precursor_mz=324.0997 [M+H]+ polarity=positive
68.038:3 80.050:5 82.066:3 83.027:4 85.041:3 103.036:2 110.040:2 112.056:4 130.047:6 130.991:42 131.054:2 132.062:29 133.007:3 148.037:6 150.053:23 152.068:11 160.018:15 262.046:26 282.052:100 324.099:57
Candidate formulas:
C15H18NO5P (+0.5 ppm), C12H16F3N3O2S (+2.8 ppm), C17H14ClN5 (-4.2 ppm), C13H15FN5O2P (-7.2 ppm), C14H15ClFN5O (-7.7 ppm); 65 CHNOPSFCl formulas within 10 ppm
What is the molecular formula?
C12H16F3N3O2S
Can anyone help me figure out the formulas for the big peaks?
282.052 C9H11F3N3O2S+; 262.046 C9H10F2N3O2S+; 152.068 C6H9F3N+; 150.053 C6H7F3N+; 148.037 C6H5F3N+; 132.062 C6H8F2N+; 130.991 C3H3N2O2S+; 130.047 C6H6F2N+
Substructures:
sulfonamide; pyrazole; trifluoromethyl
Structure, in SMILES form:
CC(C)n1cc(S(=O)(=O)N2CC=C(C(F)(F)F)CC2)cn1
MS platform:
Bruker timsTOF Pro 2
Collision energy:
20/40/60 eV combined
Collision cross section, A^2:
167.3
